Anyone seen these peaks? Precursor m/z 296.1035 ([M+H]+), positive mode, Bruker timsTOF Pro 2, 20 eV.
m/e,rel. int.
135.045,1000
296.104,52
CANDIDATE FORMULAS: C16H13N3O3 (+1.8 ppm), C13H20ClF2NS (-3.7 ppm), C15H18ClNO3 (-4.4 ppm), C11H22ClN3S2 (+6.3 ppm); 36 CHNOPSFCl formulas within 10 ppm
FORMULA: C16H13N3O3
PRECURSOR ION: C16H14N3O3+
GROUPS: amide, methoxy, benzene ring
SMILES: COc1ccccc1C(=O)Nc1nonc1-c1ccccc1
